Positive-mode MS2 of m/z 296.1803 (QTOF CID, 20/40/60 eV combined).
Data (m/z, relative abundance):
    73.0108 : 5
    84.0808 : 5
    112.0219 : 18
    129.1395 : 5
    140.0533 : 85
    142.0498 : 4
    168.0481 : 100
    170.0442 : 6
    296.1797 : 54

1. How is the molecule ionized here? [M+H]+
2. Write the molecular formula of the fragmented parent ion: C15H26N3OS+
3. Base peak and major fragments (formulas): 168.0481 C8H10NOS+, 140.0533 C7H10NS+, 129.1395 C7H17N2+, 112.0219 C5H6NS+, 84.0808 C5H10N+
4. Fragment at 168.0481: C8H10NOS+
5. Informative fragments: 84.0808 = tetrahydropyridinium (piperidine type)
6. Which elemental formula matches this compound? C15H25N3OS
7. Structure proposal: Cc1csc(CCCC(=O)N2CCC(N(C)C)CC2)n1
